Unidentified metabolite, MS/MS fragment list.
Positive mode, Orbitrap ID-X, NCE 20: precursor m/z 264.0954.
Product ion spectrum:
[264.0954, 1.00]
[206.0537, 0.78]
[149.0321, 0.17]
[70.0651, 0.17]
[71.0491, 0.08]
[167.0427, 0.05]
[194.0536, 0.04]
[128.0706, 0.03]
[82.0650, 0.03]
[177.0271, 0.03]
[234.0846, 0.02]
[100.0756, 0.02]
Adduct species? [M+H]+. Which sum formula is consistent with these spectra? C10H12F3N3O2. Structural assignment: O=C(Cn1ccc(C(F)(F)F)n1)N1CC(CO)C1.
